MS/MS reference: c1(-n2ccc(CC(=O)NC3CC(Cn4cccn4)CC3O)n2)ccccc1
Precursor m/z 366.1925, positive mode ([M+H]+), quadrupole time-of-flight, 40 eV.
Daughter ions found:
strong (>30%): 114.092 [C6H12NO+] 157.077 [C10H9N2+] 185.072 [C11H9N2O+]
medium (5-30%): 79.055 [C6H7+] 96.082 [C6H10N+] 165.103 [C9H13N2O+] 184.088 [C11H10N3+]
weak (<5%): 130.066 [C9H8N+]
Ion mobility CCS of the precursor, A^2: 187.9
